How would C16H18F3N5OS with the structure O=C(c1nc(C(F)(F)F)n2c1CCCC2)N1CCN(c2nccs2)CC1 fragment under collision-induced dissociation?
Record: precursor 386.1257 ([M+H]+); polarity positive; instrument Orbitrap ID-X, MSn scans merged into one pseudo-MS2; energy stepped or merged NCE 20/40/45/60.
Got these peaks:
big peaks, 30-100% | 94.0651, 189.0634, 235.0688
mid-size peaks, 5-30% | 67.0542, 77.0386, 95.0491, 119.0604, 169.0572, 172.0369, 175.0478, 216.0743, 217.0585
